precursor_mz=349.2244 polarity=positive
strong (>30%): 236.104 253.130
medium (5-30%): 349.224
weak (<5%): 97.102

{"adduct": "[M+H]+", "candidate_formulas": "C17H33ClN2O3 (-2.4 ppm), C18H28N4O3 (+2.8 ppm), C18H28F4N2 (-5.0 ppm), C17H32O7 (+6.7 ppm); 21 CHNOPSFCl formulas within 10 ppm", "formula": "C18H28N4O3", "groups": "amide, piperidine, pyrazole", "smiles": "CC1CCCC(OCC(=O)N2CCCC(c3cc(C(N)=O)[nH]n3)C2)C1", "name": "3-(1-{2-[(3-methylcyclohexyl)oxy]acetyl}piperidin-3-yl)-1H-pyrazole-5-carboxamide", "instrument": "Bruker timsTOF Pro 2", "collision_energy": "20 eV", "ccs": "188.6"}
